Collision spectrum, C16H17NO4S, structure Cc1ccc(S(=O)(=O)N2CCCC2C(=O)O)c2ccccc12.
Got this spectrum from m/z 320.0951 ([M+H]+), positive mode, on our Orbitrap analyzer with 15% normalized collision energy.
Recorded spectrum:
-----
(274.0894,100)
(205.0317,20)
(70.0649,16)
(320.0949,13)
(169.0758,3)
-----
